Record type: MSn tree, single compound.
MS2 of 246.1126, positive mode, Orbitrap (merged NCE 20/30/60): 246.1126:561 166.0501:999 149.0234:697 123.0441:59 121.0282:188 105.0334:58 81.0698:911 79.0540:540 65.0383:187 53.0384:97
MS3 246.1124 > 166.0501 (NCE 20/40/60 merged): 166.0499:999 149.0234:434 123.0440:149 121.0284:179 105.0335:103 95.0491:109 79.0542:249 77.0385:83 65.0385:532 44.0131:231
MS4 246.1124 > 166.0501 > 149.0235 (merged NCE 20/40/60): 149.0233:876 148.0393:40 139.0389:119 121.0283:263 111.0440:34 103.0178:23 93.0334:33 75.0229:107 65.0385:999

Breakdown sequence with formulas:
C14H16NO3+ -(C6H8)-> C8H8NO3+ -(H3N)-> C8H5O3+
1. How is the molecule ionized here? [M+H]+
2. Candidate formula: C14H15NO3
3. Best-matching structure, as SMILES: O=C(O)c1cccc(C(=O)NC2CC=CCC2)c1
